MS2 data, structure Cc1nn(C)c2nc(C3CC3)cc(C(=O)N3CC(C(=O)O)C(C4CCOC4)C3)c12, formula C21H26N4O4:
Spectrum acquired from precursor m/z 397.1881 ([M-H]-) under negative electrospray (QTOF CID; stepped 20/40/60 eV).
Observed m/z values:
ms2 = [(171.080,6),(186.103,49,"C11H12N3-"),(353.198,50,"C20H25N4O2-"),(397.188,100,"C21H25N4O4-")]
CCS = 214.0
